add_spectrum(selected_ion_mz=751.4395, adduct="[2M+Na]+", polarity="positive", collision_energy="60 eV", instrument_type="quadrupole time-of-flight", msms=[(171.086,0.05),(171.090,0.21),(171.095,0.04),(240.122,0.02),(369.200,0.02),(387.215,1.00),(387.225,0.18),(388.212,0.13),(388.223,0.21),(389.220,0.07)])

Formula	C22H28N4O
Fragments	387.215 C22H28N4NaO+, 171.090 C9H12N2Na+
Smiles	O=C(NC1CCN(Cc2ccccc2)CC1)N(Cc1ccccn1)C1CC1
